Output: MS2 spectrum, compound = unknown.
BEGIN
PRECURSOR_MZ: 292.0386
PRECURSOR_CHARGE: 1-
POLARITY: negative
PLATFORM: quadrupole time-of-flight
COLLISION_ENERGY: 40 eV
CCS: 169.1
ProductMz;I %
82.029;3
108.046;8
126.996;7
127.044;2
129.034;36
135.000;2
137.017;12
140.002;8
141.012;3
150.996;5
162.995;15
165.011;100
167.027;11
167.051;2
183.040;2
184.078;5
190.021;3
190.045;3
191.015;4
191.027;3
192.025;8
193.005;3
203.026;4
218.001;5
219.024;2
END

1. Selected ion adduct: [M-H]-
2. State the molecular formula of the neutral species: C14H12ClNO4
3. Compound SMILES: O=C(NC1(C(=O)O)CC1)C1=Cc2cc(Cl)ccc2OC1
